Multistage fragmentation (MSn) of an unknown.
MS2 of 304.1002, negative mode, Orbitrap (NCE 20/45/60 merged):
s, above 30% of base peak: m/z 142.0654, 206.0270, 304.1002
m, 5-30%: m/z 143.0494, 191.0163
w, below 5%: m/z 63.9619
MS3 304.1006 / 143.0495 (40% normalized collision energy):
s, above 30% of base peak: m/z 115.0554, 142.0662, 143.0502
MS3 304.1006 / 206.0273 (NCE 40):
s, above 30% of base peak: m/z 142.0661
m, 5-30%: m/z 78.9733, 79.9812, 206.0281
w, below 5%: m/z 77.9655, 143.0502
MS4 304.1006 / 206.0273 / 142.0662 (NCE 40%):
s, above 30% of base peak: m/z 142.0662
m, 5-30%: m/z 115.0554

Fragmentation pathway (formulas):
C16H18NO3S-, minus C6H10O gives C10H8NO2S-
Question: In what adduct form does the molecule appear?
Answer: [M-H]-
Question: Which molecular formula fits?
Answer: C16H19NO3S
Question: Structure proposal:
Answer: O=S(=O)(NCC1(O)CCCC1)c1ccc2ccccc2c1
